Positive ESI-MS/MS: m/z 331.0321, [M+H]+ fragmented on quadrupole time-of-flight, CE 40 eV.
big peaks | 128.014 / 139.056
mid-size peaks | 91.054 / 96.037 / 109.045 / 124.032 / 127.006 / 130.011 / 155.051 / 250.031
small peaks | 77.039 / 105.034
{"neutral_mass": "330.0241", "precursor_ion": "C13H13ClFN2O3S+", "fragments": "139.056 C8H8FO+, 127.006 C5H4ClN2+, 109.045 C7H6F+, 96.037 C6H5F+, 91.054 C7H7+", "diagnostic_ions": "109.045 = fluorobenzyl; 77.039 = phenyl", "formula": "C13H12ClFN2O3S", "rdbe": "8", "groups": "methoxy; aniline nitrogen; sulfonamide; benzene ring; pyridine; aryl fluoride; aryl chloride", "smiles": "Clc1cccnc1NS(=O)(=O)c1ccc(OC)c(F)c1C", "name": "N-(3-chloropyridin-2-yl)-3-fluoro-4-methoxy-2-methylbenzene-1-sulfonamide"}
